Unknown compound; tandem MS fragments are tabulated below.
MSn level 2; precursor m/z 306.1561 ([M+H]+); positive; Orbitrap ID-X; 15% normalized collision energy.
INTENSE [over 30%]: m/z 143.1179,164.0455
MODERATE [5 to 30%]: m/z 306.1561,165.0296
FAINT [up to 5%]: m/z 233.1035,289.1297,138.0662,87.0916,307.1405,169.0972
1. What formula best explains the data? C14H19N5O3
2. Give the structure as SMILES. CCC(=O)N1CCC(NC(=O)Nc2ccc(C(N)=O)nc2)C1
